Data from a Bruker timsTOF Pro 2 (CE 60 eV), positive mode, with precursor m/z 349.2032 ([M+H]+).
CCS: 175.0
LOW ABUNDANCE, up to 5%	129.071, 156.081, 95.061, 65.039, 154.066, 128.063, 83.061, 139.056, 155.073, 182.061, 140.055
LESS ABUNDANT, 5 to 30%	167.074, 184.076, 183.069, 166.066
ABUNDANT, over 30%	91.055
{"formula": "C21H24N4O", "smiles": "Cc1cnn(C2CCCN(C(=O)c3cccn3Cc3ccccc3)C2)c1", "name": "1-(1-benzyl-1H-pyrrole-2-carbonyl)-3-(4-methyl-1H-pyrazol-1-yl)piperidine"}
